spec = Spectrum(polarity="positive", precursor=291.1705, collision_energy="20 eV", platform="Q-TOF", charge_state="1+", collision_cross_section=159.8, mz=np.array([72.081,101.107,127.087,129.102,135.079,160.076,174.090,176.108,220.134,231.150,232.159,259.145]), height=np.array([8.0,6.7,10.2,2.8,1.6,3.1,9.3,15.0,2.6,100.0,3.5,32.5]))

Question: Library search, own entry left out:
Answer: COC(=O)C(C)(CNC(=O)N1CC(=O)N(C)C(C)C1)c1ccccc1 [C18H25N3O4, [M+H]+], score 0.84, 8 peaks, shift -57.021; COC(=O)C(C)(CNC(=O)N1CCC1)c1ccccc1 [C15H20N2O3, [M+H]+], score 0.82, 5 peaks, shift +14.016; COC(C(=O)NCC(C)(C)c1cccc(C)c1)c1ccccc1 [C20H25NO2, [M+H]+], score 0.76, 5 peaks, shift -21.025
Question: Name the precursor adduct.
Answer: [M+H]+
Question: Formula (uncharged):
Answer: C16H22N2O3
Question: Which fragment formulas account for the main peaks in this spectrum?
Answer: 259.145 C15H19N2O2+, 231.150 C14H19N2O+, 176.108 C11H14NO+
Question: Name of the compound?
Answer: 4-{2-[3-(methoxymethyl)phenyl]acetyl}-3-methyl-1,4-diazepan-2-one
Question: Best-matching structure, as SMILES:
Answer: COCc1cccc(CC(=O)N2CCCNC(=O)C2C)c1
